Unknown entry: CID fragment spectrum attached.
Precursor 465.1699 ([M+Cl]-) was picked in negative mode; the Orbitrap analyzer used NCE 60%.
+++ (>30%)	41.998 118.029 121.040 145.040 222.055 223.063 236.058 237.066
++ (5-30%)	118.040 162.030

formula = C25H26N4O3
smiles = CCCCCOc1ccc(C2Nc3ccccc3C(=O)N2NC(=O)c2ccncc2)cc1
